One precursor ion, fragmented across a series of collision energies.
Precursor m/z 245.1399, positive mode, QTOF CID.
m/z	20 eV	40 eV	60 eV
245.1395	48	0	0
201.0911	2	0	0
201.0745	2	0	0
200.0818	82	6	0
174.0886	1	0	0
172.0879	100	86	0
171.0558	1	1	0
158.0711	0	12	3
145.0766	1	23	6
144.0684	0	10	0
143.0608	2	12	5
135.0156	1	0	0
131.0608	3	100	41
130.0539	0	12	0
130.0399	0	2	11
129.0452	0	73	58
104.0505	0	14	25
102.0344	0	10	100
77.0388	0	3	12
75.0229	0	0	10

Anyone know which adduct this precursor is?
[M+H]+
For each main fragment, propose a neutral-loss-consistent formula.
200.0818 C11H10N3O+; 172.0879 C10H10N3+; 158.0711 C9H8N3+; 143.0608 C9H7N2+; 131.0608 C8H7N2+; 130.0539 C8H6N2+; 129.0452 C8H5N2+; 77.0388 C6H5+
Formula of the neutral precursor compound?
C13H16N4O
Structure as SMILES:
CCNC(=O)CN(C)c1cnc2ccccc2n1
